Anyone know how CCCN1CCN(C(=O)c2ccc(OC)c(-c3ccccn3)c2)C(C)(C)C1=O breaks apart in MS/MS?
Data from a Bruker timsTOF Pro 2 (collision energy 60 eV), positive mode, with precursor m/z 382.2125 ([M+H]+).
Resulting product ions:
#ProductMz	relative abundance	label
141.0578	67	C10H7N+
154.0658	58	C11H8N+
156.0815	64	C11H10N+
168.0451	56	C11H6NO+
169.0529	1000	C11H7NO+
184.0761	272	C12H10NO+
198.0553	37	C12H8NO2+
210.0799	33	C13H10N2O+
212.0710	341	C13H10NO2+
239.0826	37	C14H11N2O2+
240.0898	66	C14H12N2O2+
255.1133	56	C15H15N2O2+
CCS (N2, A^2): 189.0
